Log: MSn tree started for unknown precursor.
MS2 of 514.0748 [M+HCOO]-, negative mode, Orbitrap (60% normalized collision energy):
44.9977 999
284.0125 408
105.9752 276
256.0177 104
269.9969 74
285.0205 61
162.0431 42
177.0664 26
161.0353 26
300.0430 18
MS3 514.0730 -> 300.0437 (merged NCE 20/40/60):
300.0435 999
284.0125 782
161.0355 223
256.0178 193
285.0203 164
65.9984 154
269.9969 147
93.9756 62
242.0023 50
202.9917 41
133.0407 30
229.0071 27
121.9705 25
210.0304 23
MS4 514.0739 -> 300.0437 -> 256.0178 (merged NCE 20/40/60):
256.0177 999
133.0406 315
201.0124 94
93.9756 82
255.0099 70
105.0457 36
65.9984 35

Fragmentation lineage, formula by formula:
C23H20N3O7S2- -(C9H10O4S)-> C14H10N3O3S- -(C2H4O)-> C12H6N3O2S-
{"formula": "C22H19N3O5S2", "class": "Organoheterocyclic compounds / Benzimidazoles", "smiles": "COc1cc2ncn(-c3cc(OCc4ccccc4S(C)(=O)=O)c(C#N)s3)c2cc1OC"}
